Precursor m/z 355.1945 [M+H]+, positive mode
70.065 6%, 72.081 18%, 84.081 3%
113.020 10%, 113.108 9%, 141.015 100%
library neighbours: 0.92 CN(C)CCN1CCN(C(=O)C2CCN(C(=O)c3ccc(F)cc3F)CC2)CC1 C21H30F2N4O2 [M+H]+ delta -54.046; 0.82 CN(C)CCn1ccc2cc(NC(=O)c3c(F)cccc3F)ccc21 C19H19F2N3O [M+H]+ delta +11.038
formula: C17H24F2N4O2
smiles: CN(C)CCN1CCN(C(=O)CNC(=O)c2ccc(F)cc2F)CC1
instrument: Bruker timsTOF Pro 2
collision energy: 60 eV
ccs: 174.9
